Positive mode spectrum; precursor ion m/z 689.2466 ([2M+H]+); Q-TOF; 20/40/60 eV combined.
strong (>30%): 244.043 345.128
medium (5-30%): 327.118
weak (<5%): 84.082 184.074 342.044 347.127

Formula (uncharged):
C18H20N2O3S
Top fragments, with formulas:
244.043 C13H10NO2S+; 84.082 C5H10N+
Is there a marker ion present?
84.082 = tetrahydropyridinium (piperidine type)
Structure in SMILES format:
Cc1ccsc1C(=O)Nc1cccc(C(=O)N2CCCC(O)C2)c1
Proper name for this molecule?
N-[3-(3-hydroxypiperidine-1-carbonyl)phenyl]-3-methylthiophene-2-carboxamide
